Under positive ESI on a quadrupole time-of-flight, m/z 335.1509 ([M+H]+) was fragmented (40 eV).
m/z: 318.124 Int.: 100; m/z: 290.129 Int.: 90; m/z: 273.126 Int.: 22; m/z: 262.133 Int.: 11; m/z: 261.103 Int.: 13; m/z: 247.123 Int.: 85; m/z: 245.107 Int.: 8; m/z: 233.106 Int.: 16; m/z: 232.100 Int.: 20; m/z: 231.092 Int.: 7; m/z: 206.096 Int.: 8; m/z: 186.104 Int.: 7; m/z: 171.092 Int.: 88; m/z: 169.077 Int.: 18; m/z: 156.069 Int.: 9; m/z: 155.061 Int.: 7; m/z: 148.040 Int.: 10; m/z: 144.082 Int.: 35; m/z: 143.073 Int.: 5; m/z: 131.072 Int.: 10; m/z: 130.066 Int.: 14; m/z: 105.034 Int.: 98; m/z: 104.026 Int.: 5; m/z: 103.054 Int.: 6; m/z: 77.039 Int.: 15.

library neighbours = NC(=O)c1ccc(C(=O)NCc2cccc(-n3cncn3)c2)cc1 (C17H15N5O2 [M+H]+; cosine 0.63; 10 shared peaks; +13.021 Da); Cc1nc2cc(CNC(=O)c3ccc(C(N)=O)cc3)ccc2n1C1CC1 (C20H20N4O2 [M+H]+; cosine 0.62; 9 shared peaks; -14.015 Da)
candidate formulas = C19H18N4O2 (+1.9 ppm), C13H25F3O4S (+3.2 ppm), C13H20F2N4O4 (-4.9 ppm), C8H24ClFN8OS (-9.0 ppm); 57 CHNOPSFCl formulas within 10 ppm
formula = C19H18N4O2
smiles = Cn1cc(-c2cccc(CNC(=O)c3ccc(C(N)=O)cc3)c2)cn1
